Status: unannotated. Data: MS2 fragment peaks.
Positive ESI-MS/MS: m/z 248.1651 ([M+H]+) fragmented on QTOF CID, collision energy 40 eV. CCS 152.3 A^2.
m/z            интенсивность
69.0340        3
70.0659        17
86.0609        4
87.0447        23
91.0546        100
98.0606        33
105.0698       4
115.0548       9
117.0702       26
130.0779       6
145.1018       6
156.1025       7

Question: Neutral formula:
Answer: C15H21NO2
Question: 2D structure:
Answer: c1ccccc1CC1CCCN1CCCC(=O)O
